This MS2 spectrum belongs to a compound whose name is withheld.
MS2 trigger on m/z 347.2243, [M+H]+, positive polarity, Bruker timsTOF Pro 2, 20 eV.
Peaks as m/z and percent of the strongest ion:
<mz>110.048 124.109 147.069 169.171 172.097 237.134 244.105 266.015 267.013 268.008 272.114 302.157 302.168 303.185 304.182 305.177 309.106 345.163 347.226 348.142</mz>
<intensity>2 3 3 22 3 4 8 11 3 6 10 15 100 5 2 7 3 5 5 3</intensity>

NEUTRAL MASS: 346.2169
PRECURSOR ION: C19H28FN4O+
FRAGMENTS: 302.168 C17H21FN3O+, 302.157 C16H19FN4O+, 169.171 C10H21N2+
NEUTRAL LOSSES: C2H7N (dimethylamine or ethylamine) to 302.168
FORMULA: C19H27FN4O
RDBE: 8
GROUPS: tertiary amine, benzene ring, piperidine, aryl fluoride
SMILES: Cc1ccc(-c2noc(C(C)N3CCC(CN(C)C)CC3)n2)cc1F
